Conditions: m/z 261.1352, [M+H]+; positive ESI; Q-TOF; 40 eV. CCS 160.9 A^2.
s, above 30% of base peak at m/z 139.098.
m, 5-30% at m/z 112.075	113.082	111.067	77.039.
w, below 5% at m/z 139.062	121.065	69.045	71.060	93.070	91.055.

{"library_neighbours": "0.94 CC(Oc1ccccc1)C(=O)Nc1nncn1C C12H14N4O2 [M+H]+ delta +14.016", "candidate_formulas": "C10H17FN4O3 (-2.1 ppm), C13H16N4O2 (+2.3 ppm), C8H17ClN8 (+5.6 ppm), C12H20O6 (+7.4 ppm); 11 CHNOPSFCl formulas within 10 ppm", "formula": "C13H16N4O2", "diagnostic_ions": "77.039 = phenyl", "smiles": "Cc1nc(NC(=O)C(C)Oc2ccccc2)n(C)n1"}
